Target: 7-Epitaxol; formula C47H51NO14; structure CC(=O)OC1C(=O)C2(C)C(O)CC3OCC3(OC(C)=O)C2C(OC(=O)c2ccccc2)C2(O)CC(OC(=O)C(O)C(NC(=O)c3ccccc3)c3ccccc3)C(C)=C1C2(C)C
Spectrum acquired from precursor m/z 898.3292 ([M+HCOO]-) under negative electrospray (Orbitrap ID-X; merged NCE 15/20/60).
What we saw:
(121.0290, 901) C7H5O2-
(165.0914, 33) C10H13O2-
(319.1536, 207) C18H23O5-
(361.1640, 40)
(373.1636, 78)
(403.1744, 34)
(525.2110, 999) C29H33O9-
